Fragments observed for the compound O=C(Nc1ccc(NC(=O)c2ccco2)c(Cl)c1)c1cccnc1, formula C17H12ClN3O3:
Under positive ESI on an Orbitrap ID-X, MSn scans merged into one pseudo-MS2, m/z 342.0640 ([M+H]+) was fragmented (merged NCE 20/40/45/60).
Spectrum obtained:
[342.0636, 1000] <C17H13ClN3O3+>, [78.0336, 463] <C5H4N+>, [106.0284, 461] <C6H4NO+>, [95.0125, 455] <C5H3O2+>, [51.0229, 363] <C4H3+>, [324.0533, 105] <C17H11ClN3O2+>, [274.0378, 94] <C13H9ClN3O2+>, [306.0872, 69] <C17H12N3O3+>
